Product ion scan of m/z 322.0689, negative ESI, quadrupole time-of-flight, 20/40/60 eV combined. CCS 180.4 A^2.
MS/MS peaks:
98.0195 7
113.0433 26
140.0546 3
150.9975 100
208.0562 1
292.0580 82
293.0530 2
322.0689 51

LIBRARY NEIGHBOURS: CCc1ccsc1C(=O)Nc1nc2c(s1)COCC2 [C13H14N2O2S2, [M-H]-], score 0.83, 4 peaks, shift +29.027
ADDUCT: [M-H]-
FORMULA: C14H17N3O2S2
FRAGMENTS: 292.0580 C13H14N3OS2-, 150.9975 C6H3N2OS-, 140.0546 C7H10NS-
NAME: 4-tert-butyl-N-{4H,6H,7H-pyrano[4,3-d][1,3]thiazol-2-yl}-1,3-thiazole-5-carboxamide
SMILES: CC(C)(C)c1ncsc1C(=O)Nc1nc2c(s1)COCC2
